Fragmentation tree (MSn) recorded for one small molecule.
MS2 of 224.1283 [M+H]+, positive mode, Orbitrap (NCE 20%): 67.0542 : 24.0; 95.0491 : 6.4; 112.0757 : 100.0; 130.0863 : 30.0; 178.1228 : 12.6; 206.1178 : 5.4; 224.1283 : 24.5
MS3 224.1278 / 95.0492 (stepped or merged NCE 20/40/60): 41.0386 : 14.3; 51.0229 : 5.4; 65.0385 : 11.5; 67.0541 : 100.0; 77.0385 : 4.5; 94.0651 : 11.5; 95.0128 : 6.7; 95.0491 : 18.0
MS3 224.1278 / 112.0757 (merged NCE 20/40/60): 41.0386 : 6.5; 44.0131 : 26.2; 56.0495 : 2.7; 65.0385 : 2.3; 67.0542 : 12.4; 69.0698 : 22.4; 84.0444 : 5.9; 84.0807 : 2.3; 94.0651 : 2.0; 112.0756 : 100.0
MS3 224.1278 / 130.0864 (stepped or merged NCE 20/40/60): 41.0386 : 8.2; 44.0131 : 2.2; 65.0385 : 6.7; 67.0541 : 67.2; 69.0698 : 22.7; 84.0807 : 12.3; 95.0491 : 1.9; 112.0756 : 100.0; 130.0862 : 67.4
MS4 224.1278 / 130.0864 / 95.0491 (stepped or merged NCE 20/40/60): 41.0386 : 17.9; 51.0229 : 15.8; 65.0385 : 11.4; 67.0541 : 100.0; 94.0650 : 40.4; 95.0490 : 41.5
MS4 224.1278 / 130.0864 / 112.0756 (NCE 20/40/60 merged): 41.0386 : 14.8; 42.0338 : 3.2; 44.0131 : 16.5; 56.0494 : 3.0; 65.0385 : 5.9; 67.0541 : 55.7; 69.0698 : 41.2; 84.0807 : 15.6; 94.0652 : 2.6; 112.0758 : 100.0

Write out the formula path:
C12H18NO3+, minus C6H11NO2 gives C6H7O+
C12H18NO3+, minus C6H8O2 gives C6H10NO+
C12H18NO3+, minus C6H6O gives C6H12NO2+, minus H5NO gives C6H7O+
C12H18NO3+, minus C6H6O gives C6H12NO2+, minus H2O gives C6H10NO+
- Molecular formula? C12H17NO3
- Structure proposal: O=C(O)C1CCC(NC(=O)C2CC=CC2)C1
